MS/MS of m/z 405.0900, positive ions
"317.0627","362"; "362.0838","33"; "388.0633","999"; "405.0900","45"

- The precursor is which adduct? [M+H]+
- Neutral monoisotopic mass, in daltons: 404.0824
- Composition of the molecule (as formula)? C14H20N4O6S2
- Which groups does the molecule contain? ester; amide; imide; methoxy; tertiary amine; sulfonamide; urea
- Which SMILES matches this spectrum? COC(=O)c1csc(S(=O)(=O)N2CCN(C(C)C(=O)NC(N)=O)CC2)c1
- Instrument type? Orbitrap ID-X
- Energy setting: 15% (normalized)
